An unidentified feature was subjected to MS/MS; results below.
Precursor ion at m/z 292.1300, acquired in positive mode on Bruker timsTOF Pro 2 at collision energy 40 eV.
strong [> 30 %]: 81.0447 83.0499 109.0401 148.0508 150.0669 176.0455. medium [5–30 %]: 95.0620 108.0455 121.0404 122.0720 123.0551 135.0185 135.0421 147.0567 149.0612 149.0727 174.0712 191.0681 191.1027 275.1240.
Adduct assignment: [M+H]+. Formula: C14H17N3O4. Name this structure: 3,3-dimethyl-4-({3-methyl-[1,2]oxazolo[5,4-b]pyridin-5-yl}carbamoyl)butanoic acid. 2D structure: Cc1noc2ncc(NC(=O)CC(C)(C)CC(=O)O)cc12.
